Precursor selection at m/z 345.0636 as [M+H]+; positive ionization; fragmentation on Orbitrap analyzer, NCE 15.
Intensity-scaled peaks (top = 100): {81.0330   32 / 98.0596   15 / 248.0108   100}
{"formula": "C17H13ClN2O4", "smiles": "O=C(Nc1ccc(Cl)cc1C(=O)NCc1ccco1)c1ccco1"}
